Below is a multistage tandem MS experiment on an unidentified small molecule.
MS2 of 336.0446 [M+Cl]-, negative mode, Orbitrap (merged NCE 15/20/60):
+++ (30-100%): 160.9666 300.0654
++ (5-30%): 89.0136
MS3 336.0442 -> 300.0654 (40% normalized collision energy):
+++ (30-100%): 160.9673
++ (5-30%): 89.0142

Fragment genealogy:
C13H17Cl3N3O- -(ClH)-> C13H16Cl2N3O-
formula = C13H17Cl2N3O
smiles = O=C(Nc1cc(Cl)nc(Cl)c1)NC1CCCCCC1
